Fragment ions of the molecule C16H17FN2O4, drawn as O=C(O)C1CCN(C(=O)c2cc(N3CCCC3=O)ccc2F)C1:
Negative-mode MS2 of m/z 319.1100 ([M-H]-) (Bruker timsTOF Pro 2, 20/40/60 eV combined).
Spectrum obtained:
>30%: 158.061 [C10H8NO-] / 178.067 [C10H9FNO-] / 319.109 [C16H16FN2O4-]. 5-30%: 275.119 [C15H16FN2O2-].
